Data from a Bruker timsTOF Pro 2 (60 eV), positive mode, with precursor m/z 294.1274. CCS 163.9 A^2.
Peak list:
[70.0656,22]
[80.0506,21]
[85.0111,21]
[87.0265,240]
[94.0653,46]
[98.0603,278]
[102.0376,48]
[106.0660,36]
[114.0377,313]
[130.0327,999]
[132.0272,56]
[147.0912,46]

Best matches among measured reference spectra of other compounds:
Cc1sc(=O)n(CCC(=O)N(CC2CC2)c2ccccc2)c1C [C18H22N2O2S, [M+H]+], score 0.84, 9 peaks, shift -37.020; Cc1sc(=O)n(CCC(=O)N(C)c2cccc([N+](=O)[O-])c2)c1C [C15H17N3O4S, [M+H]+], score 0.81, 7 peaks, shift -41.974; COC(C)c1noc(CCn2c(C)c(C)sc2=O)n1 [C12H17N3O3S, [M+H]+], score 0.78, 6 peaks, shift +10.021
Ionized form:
[M+H]+
Anyone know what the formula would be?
C14H19N3O2S
Major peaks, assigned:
130.0327 C5H8NOS+, 114.0377 C5H8NS+, 102.0376 C4H8NS+, 98.0603 C5H8NO+, 94.0653 C6H8N+
2D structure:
N(CCn1cccc1)C(=O)CCn1c(C)c(C)sc1=O
